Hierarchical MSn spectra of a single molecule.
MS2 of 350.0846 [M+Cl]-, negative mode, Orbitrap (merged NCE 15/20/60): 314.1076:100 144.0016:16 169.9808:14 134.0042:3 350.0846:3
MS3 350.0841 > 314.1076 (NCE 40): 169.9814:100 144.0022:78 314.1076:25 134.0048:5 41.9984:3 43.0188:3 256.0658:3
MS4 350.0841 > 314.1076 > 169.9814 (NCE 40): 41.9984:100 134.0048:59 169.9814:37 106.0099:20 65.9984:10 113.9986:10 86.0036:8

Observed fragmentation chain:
C14H19Cl2FN3O2- -(ClH)-> C14H18ClFN3O2- -(C7H16N2O)-> C7H2ClFNO-
Formula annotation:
C14H19ClFN3O2
Output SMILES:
CC(O)CN1CCN(C(=O)Nc2cc(F)cc(Cl)c2)CC1
